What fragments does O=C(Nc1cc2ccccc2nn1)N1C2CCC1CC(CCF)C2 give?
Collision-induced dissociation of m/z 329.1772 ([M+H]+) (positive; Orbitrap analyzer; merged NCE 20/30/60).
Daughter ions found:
67.0541 9.3 C5H7+
79.0541 5.7 C6H7+
81.0698 3.6 C6H9+
93.0698 7.9 C7H9+
95.0854 4.8 C7H11+
96.0443 4.4 C5H6NO+
99.0604 4.2 C6H8F+
121.1011 3.5 C9H13+
129.0447 9.0 C8H5N2+
141.1074 9.1 C9H14F+
158.1340 60.4 C9H17FN+
172.0506 100.0 C9H6N3O+
329.1774 39.3 C18H22FN4O+
